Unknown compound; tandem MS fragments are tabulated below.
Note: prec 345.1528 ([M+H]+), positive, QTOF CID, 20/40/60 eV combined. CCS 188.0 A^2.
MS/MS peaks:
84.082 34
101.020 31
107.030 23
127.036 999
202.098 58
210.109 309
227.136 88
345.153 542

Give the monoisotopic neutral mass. 344.1449
Precursor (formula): C18H19F2N4O+
For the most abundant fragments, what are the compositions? 227.136 C12H17F2N2+; 210.109 C12H14F2N+; 202.098 C11H12N3O+; 127.036 C7H5F2+; 84.082 C5H10N+
Give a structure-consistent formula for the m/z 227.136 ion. C12H17F2N2+
Seeing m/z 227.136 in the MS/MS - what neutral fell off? C6H2N2O
Do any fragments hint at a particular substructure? 84.082 = tetrahydropyridinium (piperidine type)
From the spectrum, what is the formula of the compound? C18H18F2N4O
Equivalents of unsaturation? 11
Functional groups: amide, tertiary amine, nitrile, benzene ring, piperidine, aryl fluoride
What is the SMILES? N#Cc1c[nH]c(C(=O)NC2CCCN(Cc3c(F)cccc3F)C2)c1
